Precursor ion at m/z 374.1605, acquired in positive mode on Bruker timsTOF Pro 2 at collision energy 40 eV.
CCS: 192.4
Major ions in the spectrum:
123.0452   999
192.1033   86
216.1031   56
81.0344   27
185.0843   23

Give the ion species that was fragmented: [M+H]+. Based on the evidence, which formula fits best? C20H23NO6. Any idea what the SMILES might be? COc1cc2c(cc1OC)C(CC(=O)O)N(C(=O)c1cc(C)oc1C)CC2. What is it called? 2-[2-(2,5-dimethylfuran-3-carbonyl)-6,7-dimethoxy-1,2,3,4-tetrahydroisoquinolin-1-yl]acetic acid.
